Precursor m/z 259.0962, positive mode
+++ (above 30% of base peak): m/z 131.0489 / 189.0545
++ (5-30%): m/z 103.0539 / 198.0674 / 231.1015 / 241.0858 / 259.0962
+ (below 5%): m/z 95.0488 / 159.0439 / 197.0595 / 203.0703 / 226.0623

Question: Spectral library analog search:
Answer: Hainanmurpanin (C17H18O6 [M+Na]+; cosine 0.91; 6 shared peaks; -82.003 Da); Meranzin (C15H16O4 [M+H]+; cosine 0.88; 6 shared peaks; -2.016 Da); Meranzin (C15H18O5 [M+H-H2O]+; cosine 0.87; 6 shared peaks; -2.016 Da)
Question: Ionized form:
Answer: [M+H]+
Question: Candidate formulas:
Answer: C15H14O4 (-1.1 ppm), C7H18N2O6S (+1.4 ppm), C8H20ClN2O3P (-4.2 ppm); 14 CHNOPSFCl formulas within 5 ppm
Question: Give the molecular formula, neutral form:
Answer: C15H14O4
Question: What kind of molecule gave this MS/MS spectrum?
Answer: Phenylpropanoids and polyketides > Coumarins and derivatives
Question: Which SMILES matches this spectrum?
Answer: C=C(C)C(=O)Cc1c(OC)ccc2ccc(=O)oc12
Question: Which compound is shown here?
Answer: Murrayone
Question: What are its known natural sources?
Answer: Murraya gleniei, Murraya paniculata and 1 more
Question: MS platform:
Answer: Orbitrap ID-X
Question: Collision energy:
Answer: stepped or merged NCE 20/30/60
